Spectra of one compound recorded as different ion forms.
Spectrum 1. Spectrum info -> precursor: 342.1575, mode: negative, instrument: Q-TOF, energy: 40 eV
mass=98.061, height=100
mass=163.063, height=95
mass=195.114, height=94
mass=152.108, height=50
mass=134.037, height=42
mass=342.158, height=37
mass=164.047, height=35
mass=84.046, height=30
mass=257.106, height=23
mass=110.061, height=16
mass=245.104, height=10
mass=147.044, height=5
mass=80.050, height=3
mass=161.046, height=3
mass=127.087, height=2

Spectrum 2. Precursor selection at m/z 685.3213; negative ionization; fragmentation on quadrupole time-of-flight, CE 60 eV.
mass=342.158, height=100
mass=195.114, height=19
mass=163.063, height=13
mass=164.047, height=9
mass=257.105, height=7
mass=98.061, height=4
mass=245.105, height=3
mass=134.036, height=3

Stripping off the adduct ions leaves 343.1648 from 342.1575 as [M-H]-, 343.1643 from 685.3213 as [2M-H]-.
- Molecular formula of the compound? C17H21N5O3
- Fragment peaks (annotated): from the [2M-H]- precursor, 342.158 C17H20N5O3-, 257.105 C13H13N4O2-, 195.114 C10H15N2O2-, 163.063 C7H7N4O-, 98.061 C5H8NO-
- Output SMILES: O=C(NCc1nc(-c2ccco2)n[nH]1)C1CCCN(C(=O)C2CC2)C1
